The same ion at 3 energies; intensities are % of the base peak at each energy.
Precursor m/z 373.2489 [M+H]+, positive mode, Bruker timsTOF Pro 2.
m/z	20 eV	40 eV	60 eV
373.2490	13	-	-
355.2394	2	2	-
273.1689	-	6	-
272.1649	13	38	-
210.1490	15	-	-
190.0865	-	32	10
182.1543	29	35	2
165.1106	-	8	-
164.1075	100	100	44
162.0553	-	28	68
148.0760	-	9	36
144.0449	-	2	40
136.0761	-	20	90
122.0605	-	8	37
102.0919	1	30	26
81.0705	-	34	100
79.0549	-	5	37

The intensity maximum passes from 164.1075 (C10H14NO+) at low energy to 81.0705 (C6H9+) at high energy.
- Write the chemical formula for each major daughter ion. 272.1649 C17H22NO2+, 210.1490 C12H20NO2+, 190.0865 C11H12NO2+, 182.1543 C11H20NO+, 164.1075 C10H14NO+, 162.0553 C9H8NO2+, 148.0760 C9H10NO+, 144.0449 C9H6NO+
- So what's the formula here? C22H32N2O3
- Structure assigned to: N-[4-(8-hydroxy-4-methyl-1,2,3,4-tetrahydroquinoline-1-carbonyl)cyclohexyl]-2,2-dimethylpropanamide
- Identify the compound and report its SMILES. CC1CCN(C(=O)C2CCC(NC(=O)C(C)(C)C)CC2)c2c(O)cccc21
